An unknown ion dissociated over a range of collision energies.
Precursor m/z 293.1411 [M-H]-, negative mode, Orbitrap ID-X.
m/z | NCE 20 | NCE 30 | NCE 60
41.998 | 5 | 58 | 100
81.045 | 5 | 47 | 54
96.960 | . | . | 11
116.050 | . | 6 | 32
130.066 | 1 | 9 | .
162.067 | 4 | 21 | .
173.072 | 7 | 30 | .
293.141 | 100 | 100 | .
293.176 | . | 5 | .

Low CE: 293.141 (C17H17N4O-) most intense. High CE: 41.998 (CNO-) most intense.
fragments	173.072 C10H9N2O-, 162.067 C8H8N3O-, 116.050 C8H6N-, 81.045 C4H5N2-, 41.998 CNO-
formula	C17H18N4O
smiles	O=C(Cn1ccc2ccccc21)NC1CCn2ccnc2C1
